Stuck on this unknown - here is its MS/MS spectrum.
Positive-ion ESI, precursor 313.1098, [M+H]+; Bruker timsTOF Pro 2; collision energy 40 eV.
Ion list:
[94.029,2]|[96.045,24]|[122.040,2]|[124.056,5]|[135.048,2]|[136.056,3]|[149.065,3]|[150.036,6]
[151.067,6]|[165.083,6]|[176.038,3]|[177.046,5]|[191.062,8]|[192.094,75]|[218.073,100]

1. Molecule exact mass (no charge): 312.1023
2. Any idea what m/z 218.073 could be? C11H9FN3O+
3. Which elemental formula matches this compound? C16H13FN4O2
4. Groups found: amide; benzene ring; pyridine; imidazole; aryl fluoride
5. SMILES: Cn1cnc(-c2ccc(F)cc2)c1NC(=O)c1ncccc1O
